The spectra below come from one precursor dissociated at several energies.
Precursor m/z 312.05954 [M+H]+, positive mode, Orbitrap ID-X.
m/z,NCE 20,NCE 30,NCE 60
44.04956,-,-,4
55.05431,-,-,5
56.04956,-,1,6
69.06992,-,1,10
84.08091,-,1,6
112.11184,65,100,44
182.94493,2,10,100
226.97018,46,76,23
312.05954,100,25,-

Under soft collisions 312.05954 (C14H19BrNO2+) leads; under hard collisions 182.94493 (C7H4BrO+) leads.
Identify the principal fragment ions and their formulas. 226.97018 C9H8BrO2+, 182.94493 C7H4BrO+, 112.11184 C7H14N+, 69.06992 C5H9+
Give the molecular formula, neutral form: C14H18BrNO2
Compound: 2-(piperidin-1-yl)ethyl 4-bromobenzoate
Inferred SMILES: O=C(OCCN1CCCCC1)c1ccc(Br)cc1
